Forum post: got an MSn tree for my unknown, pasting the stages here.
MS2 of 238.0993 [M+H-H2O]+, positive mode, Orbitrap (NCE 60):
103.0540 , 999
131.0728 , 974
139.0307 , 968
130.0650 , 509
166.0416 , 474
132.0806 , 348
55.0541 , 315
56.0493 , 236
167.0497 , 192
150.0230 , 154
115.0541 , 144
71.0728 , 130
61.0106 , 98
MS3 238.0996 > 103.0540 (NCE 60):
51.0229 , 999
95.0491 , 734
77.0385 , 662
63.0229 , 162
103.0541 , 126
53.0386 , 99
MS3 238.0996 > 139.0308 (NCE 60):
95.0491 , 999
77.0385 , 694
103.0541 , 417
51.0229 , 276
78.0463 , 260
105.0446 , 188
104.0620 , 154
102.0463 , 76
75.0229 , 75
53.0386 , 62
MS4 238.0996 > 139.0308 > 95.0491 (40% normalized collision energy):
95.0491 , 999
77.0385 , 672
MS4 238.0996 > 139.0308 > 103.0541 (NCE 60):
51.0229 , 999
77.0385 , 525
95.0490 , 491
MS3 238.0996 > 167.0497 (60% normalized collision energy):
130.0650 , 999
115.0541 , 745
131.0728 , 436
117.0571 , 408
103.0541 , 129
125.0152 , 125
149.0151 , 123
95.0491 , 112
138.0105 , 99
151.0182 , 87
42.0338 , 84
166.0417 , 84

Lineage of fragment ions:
C13H17ClNO+ -(C5H10ClNO)-> C8H7+
C13H17ClNO+ -(C5H9NO)-> C8H8Cl+ -(ClH)-> C8H7+
FORMULA	C13H18ClNO2
CLASS	Organic oxygen compounds > Organooxygen compounds > Carbonyl compounds
SMILES	CC(NC(C)(C)CO)C(=O)c1cccc(Cl)c1
NAME	hydroxybupropion
